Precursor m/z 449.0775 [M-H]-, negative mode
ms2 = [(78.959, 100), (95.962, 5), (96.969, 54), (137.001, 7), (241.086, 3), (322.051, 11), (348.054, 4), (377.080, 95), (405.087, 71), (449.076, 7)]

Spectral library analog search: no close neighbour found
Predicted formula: C17H16FN6O6P
Which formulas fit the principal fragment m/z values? 405.087 C16H15FN6O4P-; 96.969 H2O4P-; 95.962 HO4P-; 78.959 O3P-
Which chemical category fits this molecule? Pyridines and derivatives / Phenylpyridines
Resolved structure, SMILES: Cn1nnc(-c2ccc(-c3ccc(N4CC(COP(=O)(O)O)OC4=O)cc3F)cn2)n1
Title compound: Tedizolid phosphate
Which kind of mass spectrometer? Orbitrap ID-X, MSn scans merged into one pseudo-MS2
Which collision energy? stepped or merged NCE 15/20/40/60
